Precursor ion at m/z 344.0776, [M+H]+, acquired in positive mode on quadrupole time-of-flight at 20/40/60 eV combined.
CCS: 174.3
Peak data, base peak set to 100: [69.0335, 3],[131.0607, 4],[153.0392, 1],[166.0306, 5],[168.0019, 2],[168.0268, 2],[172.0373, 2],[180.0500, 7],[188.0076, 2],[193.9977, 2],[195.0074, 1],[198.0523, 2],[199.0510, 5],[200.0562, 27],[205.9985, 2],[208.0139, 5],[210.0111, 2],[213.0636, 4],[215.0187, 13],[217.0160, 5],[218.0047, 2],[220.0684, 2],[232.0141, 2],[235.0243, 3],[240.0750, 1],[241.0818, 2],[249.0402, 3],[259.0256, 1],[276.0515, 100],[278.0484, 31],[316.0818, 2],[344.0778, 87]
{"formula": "C15H13ClF3N3O", "smiles": "Cc1cc(NC(=O)C2CC2)n(-c2cc(C(F)(F)F)ccc2Cl)n1"}
